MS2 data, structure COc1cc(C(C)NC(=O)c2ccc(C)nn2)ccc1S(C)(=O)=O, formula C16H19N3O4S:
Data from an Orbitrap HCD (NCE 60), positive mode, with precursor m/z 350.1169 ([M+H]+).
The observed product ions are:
mz 151.0754 abund 47.6
mz 139.0502 abund 100.0
mz 138.0662 abund 72.7
mz 136.0519 abund 8.9
mz 135.0440 abund 58.3
mz 134.0726 abund 12.0
mz 121.0647 abund 76.0
mz 119.0490 abund 59.1
mz 107.0489 abund 10.7
mz 104.0619 abund 7.0
mz 95.0601 abund 37.4
mz 95.0489 abund 9.8
mz 93.0697 abund 8.2
mz 93.0445 abund 23.0
mz 91.0540 abund 96.7
mz 65.0383 abund 86.1
